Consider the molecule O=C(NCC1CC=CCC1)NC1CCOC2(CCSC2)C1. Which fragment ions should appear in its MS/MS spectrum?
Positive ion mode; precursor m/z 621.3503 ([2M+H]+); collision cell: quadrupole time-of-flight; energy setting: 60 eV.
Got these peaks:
74.0605|43 C3H8NO+
105.0710|29 C8H9+
112.1131|46 C7H14N+
139.0590|31 C8H11S+
155.1193|100 C8H15N2O+
157.0697|54 C8H13OS+
174.0953|93 C8H16NOS+
